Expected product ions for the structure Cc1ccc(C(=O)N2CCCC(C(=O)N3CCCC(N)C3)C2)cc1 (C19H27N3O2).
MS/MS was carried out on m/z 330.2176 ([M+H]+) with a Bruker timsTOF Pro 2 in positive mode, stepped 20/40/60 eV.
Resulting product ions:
330.218 <100> 119.050 <91> 91.055 <32> 230.118 <23> 84.082 <7> 202.124 <5>
CCS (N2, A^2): 180.5
